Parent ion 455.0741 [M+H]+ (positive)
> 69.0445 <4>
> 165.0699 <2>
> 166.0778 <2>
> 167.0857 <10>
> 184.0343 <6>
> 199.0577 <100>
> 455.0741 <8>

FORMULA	C24H20Cl2N2OS
FRAGMENTS	199.0577 C13H11S+, 184.0343 C12H8S+, 69.0445 C3H5N2+
CLASS	Thioethers / Aryl thioethers
SMILES	Clc1ccc(C(Cn2ccnc2)OCc2ccc(Sc3ccccc3)cc2)c(Cl)c1
NAME	Fenticonazole
INSTRUMENT	Orbitrap ID-X
COLLISION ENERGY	NCE 20/45/60 merged
